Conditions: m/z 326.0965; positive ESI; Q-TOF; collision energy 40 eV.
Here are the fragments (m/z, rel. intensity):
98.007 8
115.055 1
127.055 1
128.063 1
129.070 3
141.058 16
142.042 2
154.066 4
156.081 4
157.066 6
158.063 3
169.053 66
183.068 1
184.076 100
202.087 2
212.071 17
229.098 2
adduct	[M+H]+
formula	C17H15N3O2S
smiles	COc1ccc(-c2cncc(C(=O)NCc3cscn3)c2)cc1
